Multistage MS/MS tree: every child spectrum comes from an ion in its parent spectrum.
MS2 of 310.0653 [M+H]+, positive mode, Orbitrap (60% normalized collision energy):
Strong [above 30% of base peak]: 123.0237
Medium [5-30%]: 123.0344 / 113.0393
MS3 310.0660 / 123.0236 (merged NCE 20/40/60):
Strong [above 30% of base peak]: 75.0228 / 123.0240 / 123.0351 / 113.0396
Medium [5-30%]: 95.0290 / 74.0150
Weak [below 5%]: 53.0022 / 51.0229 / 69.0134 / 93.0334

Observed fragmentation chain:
C13H13FN3O3S+, minus C6H9N3O2S gives C7H4FO+
formula	C13H12FN3O3S
smiles	CSc1nnc(C)c(=O)n1COC(=O)c1cccc(F)c1
